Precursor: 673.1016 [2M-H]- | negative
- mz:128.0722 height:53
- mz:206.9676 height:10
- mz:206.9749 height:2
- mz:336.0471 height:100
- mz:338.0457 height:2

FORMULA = C16H16ClNO3S
FRAGMENTS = 336.0471 C16H15ClNO3S-; 206.9676 C10H4ClOS-; 128.0722 C6H10NO2-
GROUPS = carboxylic acid; amide; benzene ring; piperidine; thiophene; aryl chloride
SMILES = O=C(O)C1CCN(C(=O)Cc2csc3ccc(Cl)cc23)CC1
INSTRUMENT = Bruker timsTOF Pro 2
COLLISION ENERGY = stepped 20/40/60 eV
CCS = 249.3
